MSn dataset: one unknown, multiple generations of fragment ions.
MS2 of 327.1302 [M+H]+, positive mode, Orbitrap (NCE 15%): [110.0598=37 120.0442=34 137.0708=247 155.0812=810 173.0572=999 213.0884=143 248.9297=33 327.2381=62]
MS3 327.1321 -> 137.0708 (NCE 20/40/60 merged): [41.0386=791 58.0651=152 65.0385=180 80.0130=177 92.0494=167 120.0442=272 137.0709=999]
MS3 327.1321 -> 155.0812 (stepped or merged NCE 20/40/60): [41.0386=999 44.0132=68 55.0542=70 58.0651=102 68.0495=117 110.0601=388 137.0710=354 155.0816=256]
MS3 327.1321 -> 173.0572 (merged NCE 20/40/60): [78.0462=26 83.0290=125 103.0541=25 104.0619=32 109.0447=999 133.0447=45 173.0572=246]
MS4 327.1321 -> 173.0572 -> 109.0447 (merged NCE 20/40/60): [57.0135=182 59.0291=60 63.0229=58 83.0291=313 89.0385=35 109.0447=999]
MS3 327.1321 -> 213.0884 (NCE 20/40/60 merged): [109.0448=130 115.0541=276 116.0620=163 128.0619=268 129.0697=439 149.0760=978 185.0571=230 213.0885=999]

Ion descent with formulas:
C16H18F3N2O2+ -(C9H9F3O)-> C7H9N2O+
C16H18F3N2O2+ -(C9H7F3)-> C7H11N2O2+
C16H18F3N2O2+ -(C7H10N2O2)-> C9H8F3+
{"formula": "C16H17F3N2O2", "smiles": "O=C(NC(CC(F)(F)F)c1ccccc1)C1CC(C2CC2)=NO1"}
